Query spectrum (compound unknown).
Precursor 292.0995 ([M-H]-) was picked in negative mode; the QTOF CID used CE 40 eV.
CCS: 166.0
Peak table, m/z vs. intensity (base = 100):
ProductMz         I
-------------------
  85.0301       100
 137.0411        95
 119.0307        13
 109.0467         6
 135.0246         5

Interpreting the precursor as [M-H]- gives M = 292.0995 + 1.0073, i.e. 293.1068 Da.
Candidates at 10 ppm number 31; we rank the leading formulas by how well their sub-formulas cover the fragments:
C8H16FN7O2S -0.8 ppm, 100%
C15H16FNO4 +1.5 ppm, 100%
C8H13F2N7O3 +6.8 ppm, 100%
C13H13F2N5O -7.0 ppm, 100%
C13H15F4NO2 +9.8 ppm, 100%
Product-ion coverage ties C15H16FNO4 with C8H13F2N7O3; formula assigned as C15H16FNO4 (+1.5 ppm, RDBE 8).
Product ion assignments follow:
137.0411 C8H6FO-, loss of C7H9NO3
135.0246 C8H4FO-, loss of C7H11NO3
119.0307 C8H4F-, loss of C7H11NO4
109.0467 C7H6F-, loss of C8H9NO4
85.0301 C4H5O2-, loss of C11H10FNO2
This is 1-[2-(4-fluorophenyl)morpholine-4-carbonyl]cyclopropane-1-carboxylic acid (C15H16FNO4): O=C(O)C1(C(=O)N2CCOC(c3ccc(F)cc3)C2)CC1
